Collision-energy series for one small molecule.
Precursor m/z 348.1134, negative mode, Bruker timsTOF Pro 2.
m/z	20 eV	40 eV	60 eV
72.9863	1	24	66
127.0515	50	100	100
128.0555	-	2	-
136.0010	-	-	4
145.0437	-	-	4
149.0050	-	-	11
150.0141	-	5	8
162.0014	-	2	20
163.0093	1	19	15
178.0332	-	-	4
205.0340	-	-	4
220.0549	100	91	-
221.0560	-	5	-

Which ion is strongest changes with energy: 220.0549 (C10H10N3OS-) at the low end, 127.0515 (C5H7N2O2-) at the high end.
adduct: [M-H]-
formula: C15H19N5O3S
smiles: c1cc(Cc2nnc(NC(=O)NCC(=O)NCC)s2)ccc1OC
